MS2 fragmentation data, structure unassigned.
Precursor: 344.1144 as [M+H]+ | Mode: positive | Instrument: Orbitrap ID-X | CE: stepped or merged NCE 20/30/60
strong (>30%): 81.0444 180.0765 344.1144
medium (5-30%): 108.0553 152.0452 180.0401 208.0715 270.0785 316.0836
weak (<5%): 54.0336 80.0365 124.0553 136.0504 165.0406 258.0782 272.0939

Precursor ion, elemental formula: C16H15FN5O3+. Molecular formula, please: C16H14FN5O3. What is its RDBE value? 12. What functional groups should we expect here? ester; aniline nitrogen; benzene ring; pyrimidine; aryl fluoride. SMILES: CCOC(=O)CNc1ncncc1-c1nc(-c2ccccc2F)no1.
